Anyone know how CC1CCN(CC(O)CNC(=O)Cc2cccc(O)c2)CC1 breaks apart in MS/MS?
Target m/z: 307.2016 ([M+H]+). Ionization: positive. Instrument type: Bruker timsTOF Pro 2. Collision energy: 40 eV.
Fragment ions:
Low abundance: [74.0607 77.0390 135.0444 136.0758]
Less abundant: [94.0657 96.0813 100.1126 112.1125 126.1282 156.1388]
Abundant: [107.0495 138.1282 208.0974]
CCS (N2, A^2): 174.4
